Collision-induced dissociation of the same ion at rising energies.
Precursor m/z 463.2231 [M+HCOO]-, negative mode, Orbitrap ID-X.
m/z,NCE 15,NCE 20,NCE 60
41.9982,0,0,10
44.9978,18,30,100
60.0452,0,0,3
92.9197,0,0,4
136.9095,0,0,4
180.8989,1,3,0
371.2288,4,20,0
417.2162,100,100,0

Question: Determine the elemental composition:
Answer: C18H34N4O5S
Question: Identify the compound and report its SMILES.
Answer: NCCOCCOCCOCCNC(=O)CCCCC1SCC2NC(=O)NC21
Question: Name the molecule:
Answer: Biotin-PEG3-Amine
